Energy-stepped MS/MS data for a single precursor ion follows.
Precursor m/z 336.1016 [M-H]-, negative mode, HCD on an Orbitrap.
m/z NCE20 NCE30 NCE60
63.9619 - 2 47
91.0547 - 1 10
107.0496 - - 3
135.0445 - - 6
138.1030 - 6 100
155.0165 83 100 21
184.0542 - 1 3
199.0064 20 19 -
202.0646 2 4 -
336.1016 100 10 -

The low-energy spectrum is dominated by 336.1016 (C15H18N3O4S-), the high-energy spectrum by 138.1030 (C7H12N3-).
{"fragments": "199.0064 C8H7O4S-; 155.0165 C7H7O2S-; 138.1030 C7H12N3-; 63.9619 O2S-", "formula": "C15H19N3O4S", "smiles": "Cc1ccc(S(=O)(=O)Nc2cc(C(C)(C)C)[nH]n2)cc1C(=O)O"}
